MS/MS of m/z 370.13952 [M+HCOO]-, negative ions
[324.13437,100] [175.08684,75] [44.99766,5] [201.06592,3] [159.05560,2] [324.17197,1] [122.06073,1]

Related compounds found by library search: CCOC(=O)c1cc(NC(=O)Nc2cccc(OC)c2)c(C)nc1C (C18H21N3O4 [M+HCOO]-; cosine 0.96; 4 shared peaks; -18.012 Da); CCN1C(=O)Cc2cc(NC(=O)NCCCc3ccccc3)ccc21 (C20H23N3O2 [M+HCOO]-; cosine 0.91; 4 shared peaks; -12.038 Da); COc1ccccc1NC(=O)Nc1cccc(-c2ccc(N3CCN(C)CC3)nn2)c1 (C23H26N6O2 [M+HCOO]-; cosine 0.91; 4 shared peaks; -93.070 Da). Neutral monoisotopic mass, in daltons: 325.1426. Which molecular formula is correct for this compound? C18H19N3O3. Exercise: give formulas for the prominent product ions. 324.13437 C18H18N3O3-, 201.06592 C11H9N2O2-, 175.08684 C10H11N2O-. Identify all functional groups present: amide, methoxy, urea, benzene ring. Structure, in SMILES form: COc1ccc(NC(=O)Nc2ccc3c(c2)CCN3C(C)=O)cc1. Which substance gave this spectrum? 1-(1-acetylindolin-5-yl)-3-(4-methoxyphenyl)urea. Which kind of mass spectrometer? Orbitrap ID-X. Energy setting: 15% (normalized).
